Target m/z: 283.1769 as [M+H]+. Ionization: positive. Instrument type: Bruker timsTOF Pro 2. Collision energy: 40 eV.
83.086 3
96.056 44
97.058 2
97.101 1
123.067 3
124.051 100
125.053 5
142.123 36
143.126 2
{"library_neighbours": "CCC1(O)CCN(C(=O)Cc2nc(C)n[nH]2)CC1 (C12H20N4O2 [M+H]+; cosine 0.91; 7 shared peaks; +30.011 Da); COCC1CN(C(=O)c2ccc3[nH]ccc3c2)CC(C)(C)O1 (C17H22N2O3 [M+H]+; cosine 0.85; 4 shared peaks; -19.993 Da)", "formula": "C13H22N4O3", "fragments": "142.123 C8H16NO+; 124.051 C5H6N3O+; 123.067 C5H7N4+; 96.056 C4H6N3+; 83.086 C6H11+", "rdbe": "5", "smiles": "Cc1n[nH]c(CC(=O)NCC(CC(=O)O)CC(C)C)n1"}
